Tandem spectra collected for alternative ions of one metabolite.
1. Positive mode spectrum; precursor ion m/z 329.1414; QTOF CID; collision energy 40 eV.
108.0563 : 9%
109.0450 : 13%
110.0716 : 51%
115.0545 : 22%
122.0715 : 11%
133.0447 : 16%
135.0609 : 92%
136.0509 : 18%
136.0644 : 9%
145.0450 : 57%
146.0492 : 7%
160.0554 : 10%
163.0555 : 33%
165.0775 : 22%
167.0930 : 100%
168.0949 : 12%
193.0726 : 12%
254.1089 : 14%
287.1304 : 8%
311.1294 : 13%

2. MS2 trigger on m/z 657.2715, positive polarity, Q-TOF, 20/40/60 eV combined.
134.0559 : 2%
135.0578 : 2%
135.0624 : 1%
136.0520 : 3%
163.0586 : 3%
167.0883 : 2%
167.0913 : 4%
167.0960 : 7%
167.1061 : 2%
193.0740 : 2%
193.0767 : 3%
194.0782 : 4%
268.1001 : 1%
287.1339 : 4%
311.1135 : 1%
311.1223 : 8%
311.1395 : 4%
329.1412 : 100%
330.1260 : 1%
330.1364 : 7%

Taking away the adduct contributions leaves 328.1341 from 329.1414 as [M+H]+, 328.1321 from 657.2715 as [2M+H]+.
Formula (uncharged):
C17H17FN4O2
For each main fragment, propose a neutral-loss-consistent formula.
from the [M+H]+ precursor, 167.0930 C7H11N4O+; 163.0555 C10H8FO+; 145.0450 C10H6F+; 135.0609 C9H8F+; 110.0716 C5H8N3+
Structure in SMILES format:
CN1CCn2nc(NC(=O)C3CC3c3ccc(F)cc3)cc2C1=O
